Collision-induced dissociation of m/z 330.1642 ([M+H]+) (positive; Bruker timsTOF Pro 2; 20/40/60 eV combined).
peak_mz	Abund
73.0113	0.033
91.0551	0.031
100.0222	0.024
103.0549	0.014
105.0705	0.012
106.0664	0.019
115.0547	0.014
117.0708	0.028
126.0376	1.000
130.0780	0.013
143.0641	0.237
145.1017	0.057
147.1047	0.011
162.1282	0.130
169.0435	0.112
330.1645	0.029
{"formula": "C18H23N3OS", "smiles": "Cc1csc(C(C)NC(=O)NC2(c3ccccc3)CC2(C)C)n1"}
